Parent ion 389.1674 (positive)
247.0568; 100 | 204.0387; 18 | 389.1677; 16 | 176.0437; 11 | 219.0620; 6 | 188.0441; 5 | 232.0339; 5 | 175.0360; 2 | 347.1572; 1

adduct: [M+H]+
formula: C21H22F2N2O3
precursor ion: C21H23F2N2O3+
smiles: COc1ccc(-c2ccc(C(=O)N3CCC(NC(C)=O)CC3)c(F)c2)c(F)c1
instrument: Bruker timsTOF Pro 2
collision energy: stepped 20/40/60 eV
ccs: 197.2
